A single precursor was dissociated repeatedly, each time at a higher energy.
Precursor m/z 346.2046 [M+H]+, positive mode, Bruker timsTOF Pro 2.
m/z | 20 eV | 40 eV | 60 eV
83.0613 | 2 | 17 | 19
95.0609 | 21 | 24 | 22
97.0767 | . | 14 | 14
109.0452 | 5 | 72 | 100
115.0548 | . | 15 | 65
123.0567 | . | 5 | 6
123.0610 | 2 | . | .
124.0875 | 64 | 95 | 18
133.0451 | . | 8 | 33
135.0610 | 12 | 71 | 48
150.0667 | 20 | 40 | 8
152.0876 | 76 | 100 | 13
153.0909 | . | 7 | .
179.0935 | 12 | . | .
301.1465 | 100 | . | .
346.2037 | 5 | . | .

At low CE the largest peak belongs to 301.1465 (C16H18FN4O+); by high CE, 109.0452 (C7H6F+) is largest.
{"fragments": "301.1465 C16H18FN4O+, 179.0935 C8H11N4O+, 152.0876 C9H11FN+, 150.0667 C7H8N3O+, 135.0610 C9H8F+, 133.0451 C9H6F+, 124.0875 C6H10N3+, 109.0452 C7H6F+", "formula": "C18H24FN5O", "name": "1-[2-(dimethylamino)-2-(1-methyl-1H-pyrazol-4-yl)ethyl]-3-[(1R,2S)-2-(4-fluorophenyl)cyclopropyl]urea", "smiles": "CN(C)C(CNC(=O)NC1CC1c1ccc(F)cc1)c1cnn(C)c1"}
